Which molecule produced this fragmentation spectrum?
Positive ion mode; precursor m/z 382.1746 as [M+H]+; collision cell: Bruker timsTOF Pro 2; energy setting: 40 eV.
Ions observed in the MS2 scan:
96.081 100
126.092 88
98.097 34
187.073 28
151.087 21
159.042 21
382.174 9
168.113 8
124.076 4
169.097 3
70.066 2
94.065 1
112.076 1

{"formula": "C19H22F3N3O2", "smiles": "CC(C)(c1ccc(C(F)(F)F)cc1)c1nc(C2CN3CCCC3CO2)no1"}
